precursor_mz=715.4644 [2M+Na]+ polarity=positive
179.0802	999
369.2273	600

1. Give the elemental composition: C19H30N4O2
2. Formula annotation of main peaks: 179.0802 C7H12N2NaO2+
3. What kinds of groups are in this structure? amide; aniline nitrogen; urea; benzene ring; piperidine
4. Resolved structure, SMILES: c1cccc(N(C)C2CCN(C(=O)NCCNC(=O)C(C)C)CC2)c1
5. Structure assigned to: 2-methyl-N-[2-({4-[methyl(phenyl)amino]piperidine-1-carbonyl}amino)ethyl]propanamide
6. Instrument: Bruker timsTOF Pro 2
7. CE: 60 eV
8. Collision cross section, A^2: 278.1
